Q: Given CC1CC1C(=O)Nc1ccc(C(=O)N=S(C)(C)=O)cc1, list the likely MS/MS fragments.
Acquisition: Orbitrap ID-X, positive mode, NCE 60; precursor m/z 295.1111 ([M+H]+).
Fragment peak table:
55.054 -- 10
65.038 -- 3
78.013 -- 4
79.021 -- 4
83.049 -- 14
92.049 -- 13
110.060 -- 3
120.011 -- 7
120.044 -- 100
